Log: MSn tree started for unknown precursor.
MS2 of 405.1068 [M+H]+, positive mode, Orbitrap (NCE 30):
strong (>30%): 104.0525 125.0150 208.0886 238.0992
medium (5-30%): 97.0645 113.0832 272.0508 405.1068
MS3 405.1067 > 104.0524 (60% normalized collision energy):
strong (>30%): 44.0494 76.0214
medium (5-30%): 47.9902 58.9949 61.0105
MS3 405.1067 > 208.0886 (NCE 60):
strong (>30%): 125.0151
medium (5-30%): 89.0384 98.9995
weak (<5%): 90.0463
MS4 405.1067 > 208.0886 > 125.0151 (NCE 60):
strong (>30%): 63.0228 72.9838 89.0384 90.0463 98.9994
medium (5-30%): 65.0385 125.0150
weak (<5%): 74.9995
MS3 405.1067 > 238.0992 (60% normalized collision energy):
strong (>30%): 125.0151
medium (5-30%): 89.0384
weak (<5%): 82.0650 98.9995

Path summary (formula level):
C17H26ClN2O3S2+ -(C13H16ClNO3S)-> C4H10NS+
From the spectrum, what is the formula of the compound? C17H25ClN2O3S2. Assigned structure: O=S(=O)(Cc1ccccc1Cl)NCC1(N2CCSCC2)CCOCC1.
